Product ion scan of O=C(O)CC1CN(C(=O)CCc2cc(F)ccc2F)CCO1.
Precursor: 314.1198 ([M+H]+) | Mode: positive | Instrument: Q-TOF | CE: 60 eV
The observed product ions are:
141.0523 | 34 <C8H7F2+>
127.0362 | 28 <C7H5F2+>
121.0456 | 65
110.0613 | 3
101.0394 | 100
100.0760 | 4 <C5H10NO+>
95.0307 | 3
91.0538 | 3 <C7H7+>
86.0610 | 37 <C4H8NO+>
85.0296 | 4 <C4H5O2+>
75.0237 | 12
